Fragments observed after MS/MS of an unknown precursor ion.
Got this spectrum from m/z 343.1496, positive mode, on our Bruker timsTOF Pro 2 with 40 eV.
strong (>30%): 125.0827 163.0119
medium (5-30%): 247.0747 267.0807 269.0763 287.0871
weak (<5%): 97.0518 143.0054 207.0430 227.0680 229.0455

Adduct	[M+H]+
Neutral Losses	C4H8 (butene) to 287.0871
Formula	C14H17F3N6O
Smiles	CC(C)(C)n1ncc(C(=O)Nc2nncn2C2CC2)c1C(F)(F)F
Name	1-tert-butyl-N-(4-cyclopropyl-4H-1,2,4-triazol-3-yl)-5-(trifluoromethyl)-1H-pyrazole-4-carboxamide
